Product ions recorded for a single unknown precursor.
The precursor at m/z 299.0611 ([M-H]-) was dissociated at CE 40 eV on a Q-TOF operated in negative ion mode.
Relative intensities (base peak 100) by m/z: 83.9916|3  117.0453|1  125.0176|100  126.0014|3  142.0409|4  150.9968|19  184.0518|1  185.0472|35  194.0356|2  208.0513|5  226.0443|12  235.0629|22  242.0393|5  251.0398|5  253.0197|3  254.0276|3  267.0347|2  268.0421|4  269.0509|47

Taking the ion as [M-H]-, the neutral mass is 299.0611 + 1.0073 = 300.0684 Da.
Within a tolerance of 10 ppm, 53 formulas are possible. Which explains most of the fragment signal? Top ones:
C14H12N4O2S +0.9 ppm, 100%
C9H15F2N2O5P -1.0 ppm, 72%
C10H15ClF2N2O4 -1.5 ppm, 75%
C11H13FN4O3S -2.9 ppm, 92%
C7H14F5N2O3P +7.2 ppm, 72%
The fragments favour C14H12N4O2S (+0.9 ppm; RDBE 11).
Interpretation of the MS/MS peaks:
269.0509 C13H9N4OS-, loss of formaldehyde (CH2O)
268.0421 C13H8N4OS-, loss of CH3O
251.0398 C13H7N4S-, loss of CH4O2
242.0393 C12H8N3OS-, loss of C2H3NO
150.9968 C6H3N2OS-, loss of C8H8N2O
142.0409 C8H4N3-, loss of C6H7NO2S
125.0176 C5H5N2S-, loss of C9H6N2O2
Output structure s1c(NC(=O)c2cccc3cn[nH]c23)nc2c1COCC2, formula C14H12N4O2S.
